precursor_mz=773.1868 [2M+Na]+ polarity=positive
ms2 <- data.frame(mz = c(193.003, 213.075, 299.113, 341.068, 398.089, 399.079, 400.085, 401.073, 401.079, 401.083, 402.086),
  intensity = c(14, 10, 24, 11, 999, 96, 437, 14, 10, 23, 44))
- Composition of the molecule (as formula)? C18H18ClN3O4
- Structure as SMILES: COC1CC(c2nnc(C)o2)N(C(=O)C2=Cc3cc(Cl)ccc3OC2)C1
- Instrument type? Bruker timsTOF Pro 2
- CE: 60 eV
- CCS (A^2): 266.6
